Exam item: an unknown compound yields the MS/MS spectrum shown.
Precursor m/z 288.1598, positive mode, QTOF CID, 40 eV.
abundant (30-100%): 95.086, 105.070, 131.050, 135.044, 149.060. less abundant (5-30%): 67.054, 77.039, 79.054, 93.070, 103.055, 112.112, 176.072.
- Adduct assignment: [M+H]+
- If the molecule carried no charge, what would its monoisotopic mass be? 287.1521
- The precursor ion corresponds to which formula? C17H22NO3+
- Which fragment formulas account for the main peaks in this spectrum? 149.060 C9H9O2+, 135.044 C8H7O2+, 131.050 C9H7O+, 112.112 C7H14N+, 105.070 C8H9+, 103.055 C8H7+, 95.086 C7H11+, 67.054 C5H7+
- Determine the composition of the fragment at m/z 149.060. C9H9O2+
- The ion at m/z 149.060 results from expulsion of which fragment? C8H13NO
- Substructure-indicative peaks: 77.039 = phenyl
- Which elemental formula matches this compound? C17H21NO3
- How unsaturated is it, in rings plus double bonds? 8
- Annotated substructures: carboxylic acid; amide; benzene ring
- Candidate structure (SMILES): O=C(CCc1ccc(C(=O)O)cc1)NCC1CC=CCC1
